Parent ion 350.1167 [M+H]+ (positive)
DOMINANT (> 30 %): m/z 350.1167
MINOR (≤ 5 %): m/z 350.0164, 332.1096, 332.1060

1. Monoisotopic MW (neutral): 349.1096
2. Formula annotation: C16H19N3O4S
3. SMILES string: Cc1[nH]c(C2CCN(S(=O)(=O)c3ccccc3)CC2)nc1C(=O)O
4. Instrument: Orbitrap ID-X
5. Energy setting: NCE 20
